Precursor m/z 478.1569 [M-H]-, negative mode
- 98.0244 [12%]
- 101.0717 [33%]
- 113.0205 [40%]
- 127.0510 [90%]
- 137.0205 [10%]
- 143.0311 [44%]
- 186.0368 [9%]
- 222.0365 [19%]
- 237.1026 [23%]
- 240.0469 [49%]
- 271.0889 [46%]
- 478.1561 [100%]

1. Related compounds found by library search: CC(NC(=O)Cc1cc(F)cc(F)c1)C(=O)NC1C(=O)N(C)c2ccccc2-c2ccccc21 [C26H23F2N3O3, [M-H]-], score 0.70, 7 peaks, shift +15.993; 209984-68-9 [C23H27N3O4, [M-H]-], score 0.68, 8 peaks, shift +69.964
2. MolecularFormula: C26H23F2N3O4
3. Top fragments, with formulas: 237.1026 C15H13N2O-, 186.0368 C8H6F2NO2-, 143.0311 C7H5F2O-, 137.0205 C8H3F2-, 127.0510 C5H7N2O2-, 113.0205 C6H3F2-, 101.0717 C4H9N2O-, 98.0244 C4H4NO2-
4. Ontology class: Amino acids, peptides, and analogues
5. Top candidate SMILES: CC(NC(=O)C(O)c1cc(F)cc(F)c1)C(=O)NC1C(=O)N(C)c2ccccc2-c2ccccc21
6. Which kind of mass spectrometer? Orbitrap ID-X
7. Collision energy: stepped or merged NCE 20/30/60
